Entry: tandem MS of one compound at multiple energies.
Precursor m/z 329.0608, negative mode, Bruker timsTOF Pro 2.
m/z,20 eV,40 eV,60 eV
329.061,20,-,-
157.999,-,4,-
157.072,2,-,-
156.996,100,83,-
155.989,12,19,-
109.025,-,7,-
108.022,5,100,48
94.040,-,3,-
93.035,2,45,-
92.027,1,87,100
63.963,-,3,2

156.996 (C6H5O3S-) is most intense at low collision energy but is overtaken by 92.027 (C6H4O-) at high collision energy.
adduct: [M-H]-
fragments: 156.996 C6H5O3S-; 155.989 C6H4O3S-; 93.035 C6H5O-; 92.027 C6H4O-
formula: C16H14N2O4S
smiles: O=S(=O)(Cc1nnc(Cc2ccccc2)o1)c1ccc(O)cc1
